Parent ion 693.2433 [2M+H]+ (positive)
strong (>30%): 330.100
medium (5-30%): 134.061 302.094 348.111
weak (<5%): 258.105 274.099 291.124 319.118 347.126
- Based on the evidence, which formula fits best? C18H14N6O2
- Interpreted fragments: 347.126 C18H15N6O2+, 330.100 C18H12N5O2+, 134.061 C8H8NO+
- Annotated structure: n1(Cc2cccc(C(N)=O)c2)nnc2c(cnn2-c2ccccc2)c1=O
- Which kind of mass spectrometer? Bruker timsTOF Pro 2
- Collision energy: 40 eV
- CCS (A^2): 253.2
